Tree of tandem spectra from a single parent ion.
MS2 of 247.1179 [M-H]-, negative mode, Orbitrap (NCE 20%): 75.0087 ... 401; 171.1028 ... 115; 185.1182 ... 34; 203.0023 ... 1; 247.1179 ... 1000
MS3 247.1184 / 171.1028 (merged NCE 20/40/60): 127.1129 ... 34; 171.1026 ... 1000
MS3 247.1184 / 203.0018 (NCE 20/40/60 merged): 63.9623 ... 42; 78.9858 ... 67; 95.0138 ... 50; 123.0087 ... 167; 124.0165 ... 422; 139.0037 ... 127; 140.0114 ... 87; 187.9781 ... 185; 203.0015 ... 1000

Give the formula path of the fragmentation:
C11H19O6-, minus C2H4O3 gives C9H15O3-
Formula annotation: C11H20O6. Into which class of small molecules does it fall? Organic acids and derivatives / Hydroxy acids and derivatives. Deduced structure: O=C(O)CCCCCCCC(O)C(O)C(=O)O. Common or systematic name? 2,3-Dihydroxyundecanedioic acid.
